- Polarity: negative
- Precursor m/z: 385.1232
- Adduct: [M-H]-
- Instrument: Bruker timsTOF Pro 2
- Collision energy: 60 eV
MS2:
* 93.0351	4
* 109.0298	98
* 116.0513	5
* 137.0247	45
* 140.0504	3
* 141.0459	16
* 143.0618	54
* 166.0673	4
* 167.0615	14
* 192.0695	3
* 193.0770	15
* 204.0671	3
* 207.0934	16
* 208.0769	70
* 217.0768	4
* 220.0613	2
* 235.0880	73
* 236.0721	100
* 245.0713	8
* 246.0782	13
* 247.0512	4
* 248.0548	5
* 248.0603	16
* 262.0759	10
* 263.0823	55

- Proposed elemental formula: C20H22N2O4S
- Inferred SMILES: CCOc1cc(S(=O)(=O)Nc2cnc3ccccc3c2)c(OCC)cc1C
